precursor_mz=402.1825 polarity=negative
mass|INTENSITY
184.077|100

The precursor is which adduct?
[M-H]-
So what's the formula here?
C24H25N3O3
Fragment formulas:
184.077 C12H10NO-
What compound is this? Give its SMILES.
O=C(CN1CCN(c2ccc(O)cc2)CC1)Nc1ccccc1Oc1ccccc1
Instrument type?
Bruker timsTOF Pro 2
Energy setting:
20 eV
Collision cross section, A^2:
207.8
